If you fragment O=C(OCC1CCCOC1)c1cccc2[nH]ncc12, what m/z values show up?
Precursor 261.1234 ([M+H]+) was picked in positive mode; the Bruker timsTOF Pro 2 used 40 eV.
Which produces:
[65.039, 2],[79.055, 4],[81.070, 4],[90.034, 18],[92.050, 46],[117.045, 90],[119.061, 68],[145.040, 100],[163.051, 73]
Ion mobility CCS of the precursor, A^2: 166.2
